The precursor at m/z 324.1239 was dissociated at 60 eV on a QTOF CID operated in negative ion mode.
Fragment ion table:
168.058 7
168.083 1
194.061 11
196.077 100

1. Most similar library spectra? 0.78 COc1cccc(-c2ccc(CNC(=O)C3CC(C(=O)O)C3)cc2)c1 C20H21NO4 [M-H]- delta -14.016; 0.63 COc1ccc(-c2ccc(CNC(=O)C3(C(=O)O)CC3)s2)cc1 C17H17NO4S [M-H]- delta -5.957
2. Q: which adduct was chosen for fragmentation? [M-H]-
3. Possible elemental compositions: C11H20F5NO4 (-0.2 ppm), C19H19NO4 (-0.7 ppm), C13H28NO2PS2 (+3.9 ppm), C9H20FN7O3S (-6.3 ppm), C15H23N3OS2 (+9.0 ppm); 45 CHNOPSFCl formulas within 10 ppm
4. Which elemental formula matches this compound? C19H19NO4
5. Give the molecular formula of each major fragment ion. 196.077 C13H10NO-; 194.061 C13H8NO-; 168.058 C12H8O-
6. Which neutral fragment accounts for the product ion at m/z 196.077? C6H8O3
7. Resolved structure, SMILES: c1cc(-c2ccc(OC)cc2)ccc1CNC(=O)C1(C(=O)O)CC1
8. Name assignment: 1-[({4'-methoxy-[1,1'-biphenyl]-4-yl}methyl)carbamoyl]cyclopropane-1-carboxylic acid
